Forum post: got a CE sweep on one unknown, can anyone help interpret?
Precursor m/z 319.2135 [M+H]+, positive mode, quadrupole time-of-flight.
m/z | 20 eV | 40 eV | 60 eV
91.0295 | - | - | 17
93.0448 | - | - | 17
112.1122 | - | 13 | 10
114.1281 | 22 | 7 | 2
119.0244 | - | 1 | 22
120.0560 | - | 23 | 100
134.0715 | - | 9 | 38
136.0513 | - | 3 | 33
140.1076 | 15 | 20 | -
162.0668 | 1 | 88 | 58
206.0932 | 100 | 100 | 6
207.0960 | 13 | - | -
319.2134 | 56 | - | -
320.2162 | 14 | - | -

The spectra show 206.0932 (C10H12N3O2+) as the strongest signal at low energy, with 120.0560 (C6H6N3+) taking its place at high energy.
Note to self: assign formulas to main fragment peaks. 206.0932 C10H12N3O2+, 162.0668 C8H8N3O+, 140.1076 C8H14NO+, 136.0513 C6H6N3O+, 134.0715 C7H8N3+, 120.0560 C6H6N3+, 119.0244 C6H3N2O+, 114.1281 C7H16N+
Suggest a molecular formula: C17H26N4O2
What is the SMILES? O=C(Nc1cccnc1N1CCOCC1)N1CCCCCCC1
